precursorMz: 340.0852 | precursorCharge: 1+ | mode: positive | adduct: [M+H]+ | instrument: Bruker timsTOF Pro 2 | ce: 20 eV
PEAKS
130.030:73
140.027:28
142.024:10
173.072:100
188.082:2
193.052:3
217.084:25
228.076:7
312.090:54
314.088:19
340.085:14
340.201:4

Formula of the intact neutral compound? C18H14ClN3O2
Which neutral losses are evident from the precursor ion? CO (carbon monoxide) to 312.090
SMILES: N1CCN(C(=O)c2ccc(C#N)cc2)C(c2ccccc2Cl)C1=O
